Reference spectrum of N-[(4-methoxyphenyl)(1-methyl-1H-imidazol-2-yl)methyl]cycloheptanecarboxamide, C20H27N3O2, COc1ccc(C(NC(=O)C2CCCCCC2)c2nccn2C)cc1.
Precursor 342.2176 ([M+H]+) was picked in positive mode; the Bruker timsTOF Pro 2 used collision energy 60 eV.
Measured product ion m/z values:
[201.103,26]
[186.079,83]
[185.071,41]
[170.084,100]
[158.084,82]
[157.076,88]
[155.061,30]
[132.068,20]
